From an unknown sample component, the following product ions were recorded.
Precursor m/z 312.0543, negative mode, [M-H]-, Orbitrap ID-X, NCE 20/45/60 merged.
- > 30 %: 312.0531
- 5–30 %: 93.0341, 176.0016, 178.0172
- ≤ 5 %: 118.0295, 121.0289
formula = C16H12ClN3O2
smiles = Clc1ccc2ncnc(NCc3ccc4c(c3)OCO4)c2c1
name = MBCQ
